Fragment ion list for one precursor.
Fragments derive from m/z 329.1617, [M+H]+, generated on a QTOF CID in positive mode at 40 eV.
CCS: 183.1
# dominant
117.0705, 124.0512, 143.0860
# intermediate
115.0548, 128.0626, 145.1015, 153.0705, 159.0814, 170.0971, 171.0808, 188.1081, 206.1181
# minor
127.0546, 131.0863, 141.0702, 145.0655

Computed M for [M+H]+: 329.1617 - 1.0073 = 328.1544
We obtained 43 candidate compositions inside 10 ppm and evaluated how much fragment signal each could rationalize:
C14H21FN4O4 -0.8 ppm, 86%
C17H20N4O3 +2.7 ppm, 100%
C11H21N8O2P +5.8 ppm, 100%
C10H17FN10O2 +7.4 ppm, 100%
C12H18F2N8O -8.4 ppm, 98%
Equal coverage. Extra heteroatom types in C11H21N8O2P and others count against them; C17H20N4O3 stands (+2.7 ppm, RDBE 10).
Identify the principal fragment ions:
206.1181 C12H16NO2+, loss of C5H5N3O
171.0808 C12H11O+, loss of C5H10N4O2
170.0971 C12H12N+, loss of C5H9N3O3
145.1015 C11H13+, loss of C6H8N4O3
143.0860 C11H11+, loss of C6H10N4O3
128.0626 C10H8+, loss of C7H13N4O3
124.0512 C5H6N3O+, loss of C12H15NO2
117.0705 C9H9+, loss of C8H12N4O3
115.0548 C9H7+, loss of C8H14N4O3
Which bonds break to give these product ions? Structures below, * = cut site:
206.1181 *N1CCC(c2ccccc2C(=O)O)CC1
124.0512 *C(=O)Nc1cnn(C)c1
Result: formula C17H20N4O3, SMILES Cn1cc(NC(=O)N2CCC(c3ccccc3C(=O)O)CC2)cn1
